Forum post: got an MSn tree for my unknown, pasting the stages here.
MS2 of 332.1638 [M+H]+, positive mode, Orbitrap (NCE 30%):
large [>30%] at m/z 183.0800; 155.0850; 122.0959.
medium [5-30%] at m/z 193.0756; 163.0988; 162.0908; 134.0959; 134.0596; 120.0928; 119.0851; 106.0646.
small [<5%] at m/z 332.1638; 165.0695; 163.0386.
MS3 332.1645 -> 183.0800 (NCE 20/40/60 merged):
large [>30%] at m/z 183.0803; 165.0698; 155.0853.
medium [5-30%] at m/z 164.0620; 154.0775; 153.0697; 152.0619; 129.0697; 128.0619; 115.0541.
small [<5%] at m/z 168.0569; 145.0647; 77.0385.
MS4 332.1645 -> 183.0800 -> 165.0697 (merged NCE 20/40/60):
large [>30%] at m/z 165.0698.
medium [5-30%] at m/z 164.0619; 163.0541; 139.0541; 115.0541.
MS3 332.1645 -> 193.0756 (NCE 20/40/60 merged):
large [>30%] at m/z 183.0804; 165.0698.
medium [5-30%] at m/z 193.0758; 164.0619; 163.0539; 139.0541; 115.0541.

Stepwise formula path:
C22H22NO2+ -(C9H11NO)-> C13H11O+ -(H2O)-> C13H9+
- Assigned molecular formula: C22H21NO2
- Any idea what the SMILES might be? c1cccc(-c2ccccc2OCC(=O)Nc2ccc(CC)cc2)c1
